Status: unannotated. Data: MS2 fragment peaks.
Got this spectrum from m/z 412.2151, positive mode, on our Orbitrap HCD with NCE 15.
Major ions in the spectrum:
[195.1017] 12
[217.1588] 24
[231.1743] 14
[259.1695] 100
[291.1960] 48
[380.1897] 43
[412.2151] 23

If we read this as [M+H-H2O]+, the neutral should be 412.2151 + 17.0033 = 429.2184 Da.
Formula: C21H35NO6S, -0.3 ppm, RDBE 5 (one of 45 candidates at 5 ppm).
Peak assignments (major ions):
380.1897 C20H30NO4S+, loss of methanol (CH4O)
291.1960 C18H27O3+, loss of C3H7NO2S
259.1695 C17H23O2+, loss of C4H11NO3S
231.1743 C16H23O+, loss of C5H11NO4S
With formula C21H35NO6S, the structure that explains the spectrum is COC1C=CC(C)(O)C(SCC(N)C(=O)O)CC(=O)OC(C)C(C)CCC=C1C.
Which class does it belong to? Phenylpropanoids and polyketides > Macrolides and analogues
